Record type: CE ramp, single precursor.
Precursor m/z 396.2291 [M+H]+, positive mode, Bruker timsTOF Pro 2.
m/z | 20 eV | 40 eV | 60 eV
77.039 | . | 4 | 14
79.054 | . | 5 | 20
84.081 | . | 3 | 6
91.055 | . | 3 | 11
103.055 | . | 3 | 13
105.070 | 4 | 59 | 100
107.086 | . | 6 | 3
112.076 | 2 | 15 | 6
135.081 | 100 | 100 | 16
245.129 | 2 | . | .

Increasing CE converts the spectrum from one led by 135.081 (C9H11O+) to one led by 105.070 (C8H9+).
FRAGMENTS	135.081 C9H11O+, 112.076 C6H10NO+, 105.070 C8H9+, 103.055 C8H7+, 91.055 C7H7+, 79.054 C6H7+, 77.039 C6H5+
FORMULA	C23H29N3O3
SMILES	Cc1ccc(CNC(=O)N2CCC(C(=O)NCc3ccccc3)CC2)c(OC)c1
